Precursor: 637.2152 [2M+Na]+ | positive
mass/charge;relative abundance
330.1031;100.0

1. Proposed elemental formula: C15H15F2N3O2
2. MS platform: Bruker timsTOF Pro 2
3. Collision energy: 20/40/60 eV combined
4. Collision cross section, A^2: 225.4
